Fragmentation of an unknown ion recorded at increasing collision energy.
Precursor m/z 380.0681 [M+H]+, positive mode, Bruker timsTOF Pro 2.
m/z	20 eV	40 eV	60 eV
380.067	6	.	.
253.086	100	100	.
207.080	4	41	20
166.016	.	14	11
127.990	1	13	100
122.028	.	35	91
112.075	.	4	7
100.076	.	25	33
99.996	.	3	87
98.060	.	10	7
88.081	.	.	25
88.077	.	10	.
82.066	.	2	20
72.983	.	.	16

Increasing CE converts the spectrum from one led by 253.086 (C8H17N2O5S+) to one led by 127.990 (C5H3ClNO+).
1. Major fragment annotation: 253.086 C8H17N2O5S+, 207.080 C7H15N2O3S+, 127.990 C5H3ClNO+, 122.028 C3H8NO2S+, 100.076 C5H10NO+, 99.996 C4H3ClN+, 98.060 C5H8NO+, 82.066 C5H8N+
2. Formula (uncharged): C13H18ClN3O6S
3. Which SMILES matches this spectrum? CS(=O)(=O)N(CC(=O)O)CC1CN(C(=O)c2cc(Cl)c[nH]2)CCO1
